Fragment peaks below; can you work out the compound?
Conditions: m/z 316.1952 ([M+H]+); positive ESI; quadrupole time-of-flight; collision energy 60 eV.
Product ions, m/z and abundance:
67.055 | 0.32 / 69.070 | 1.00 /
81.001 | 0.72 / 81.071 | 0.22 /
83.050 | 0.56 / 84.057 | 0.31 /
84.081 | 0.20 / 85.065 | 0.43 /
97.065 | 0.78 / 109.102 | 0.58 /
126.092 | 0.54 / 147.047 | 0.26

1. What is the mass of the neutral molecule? 315.1868
2. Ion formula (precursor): C16H30NO3S+
3. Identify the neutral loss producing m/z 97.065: C10H21NO2S
4. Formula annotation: C16H29NO3S
5. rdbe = 3
6. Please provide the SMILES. C1(CC(=O)N(C)CC2CCC(C)CC2)(CS(C)(=O)=O)CC1
7. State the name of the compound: 2-[1-(methanesulfonylmethyl)cyclopropyl]-N-methyl-N-[(4-methylcyclohexyl)methyl]acetamide
